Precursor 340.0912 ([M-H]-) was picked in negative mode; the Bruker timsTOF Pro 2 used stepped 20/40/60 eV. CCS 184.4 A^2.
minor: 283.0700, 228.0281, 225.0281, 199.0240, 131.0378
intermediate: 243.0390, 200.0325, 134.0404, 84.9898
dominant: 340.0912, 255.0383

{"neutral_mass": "341.0987", "precursor_ion": "C15H13F3N3O3-", "fragments": "283.0700 C13H10F3N2O2-, 255.0383 C11H6F3N2O2-, 243.0390 C10H6F3N2O2-, 200.0325 C9H5F3NO-, 84.9898 CF3O-", "formula": "C15H14F3N3O3", "rdbe": "9", "groups": "amide, benzene ring, indole, trifluoromethyl", "name": "N-methyl-1-[6-(trifluoromethoxy)-1H-indole-2-carbonyl]azetidine-3-carboxamide", "smiles": "O(c1ccc2cc(C(=O)N3CC(C(=O)NC)C3)[nH]c2c1)C(F)(F)F"}
